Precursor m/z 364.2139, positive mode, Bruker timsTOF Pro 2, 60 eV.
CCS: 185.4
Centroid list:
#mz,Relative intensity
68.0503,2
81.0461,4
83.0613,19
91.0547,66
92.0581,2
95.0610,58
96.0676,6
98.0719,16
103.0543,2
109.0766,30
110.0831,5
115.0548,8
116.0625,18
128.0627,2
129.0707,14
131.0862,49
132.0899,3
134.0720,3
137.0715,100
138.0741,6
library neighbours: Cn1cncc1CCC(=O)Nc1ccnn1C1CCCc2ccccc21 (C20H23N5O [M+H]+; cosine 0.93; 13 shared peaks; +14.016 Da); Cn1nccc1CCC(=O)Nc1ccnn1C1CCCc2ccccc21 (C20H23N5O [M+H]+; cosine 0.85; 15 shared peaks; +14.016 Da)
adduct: [M+H]+
candidate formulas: C21H25N5O (+2.0 ppm), C19H30N3O2P (-2.6 ppm), C17H33NO5S (-3.6 ppm), C16H25F4N5 (+5.5 ppm), C15H30ClN5O3 (+8.0 ppm); 31 CHNOPSFCl formulas within 10 ppm
formula: C21H25N5O
precursor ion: C21H26N5O+
fragments: 137.0715 C7H9N2O+; 95.0610 C5H7N2+; 91.0547 C7H7+
smiles: Cc1cnn(C2CCCc3ccccc32)c1NC(=O)CCc1cncn1C
name: N-[4-methyl-1-(1,2,3,4-tetrahydronaphthalen-1-yl)-1H-pyrazol-5-yl]-3-(1-methyl-1H-imidazol-5-yl)propanamide
